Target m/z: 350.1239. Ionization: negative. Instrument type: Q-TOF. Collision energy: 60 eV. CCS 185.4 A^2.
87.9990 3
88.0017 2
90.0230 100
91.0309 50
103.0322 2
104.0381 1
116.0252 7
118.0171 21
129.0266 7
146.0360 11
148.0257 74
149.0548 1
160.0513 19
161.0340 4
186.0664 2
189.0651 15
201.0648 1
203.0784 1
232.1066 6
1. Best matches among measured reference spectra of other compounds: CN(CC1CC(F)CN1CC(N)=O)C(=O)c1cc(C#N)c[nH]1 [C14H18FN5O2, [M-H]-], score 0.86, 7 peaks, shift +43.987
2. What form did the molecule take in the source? [M-H]-
3. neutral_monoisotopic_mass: 351.1307
4. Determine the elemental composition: C16H16F3N5O
5. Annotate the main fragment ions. 189.0651 C8H8F3N2-; 160.0513 C8H6N3O-; 146.0360 C7H4N3O-; 129.0266 C5H3F2N2-; 116.0252 C6H2N3-
6. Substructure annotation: amide, nitrile, imidazole, trifluoromethyl
7. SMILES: c1c(C(=O)N(C)CC2CCc3nc(C(F)(F)F)cn3C2)c[nH]c1C#N
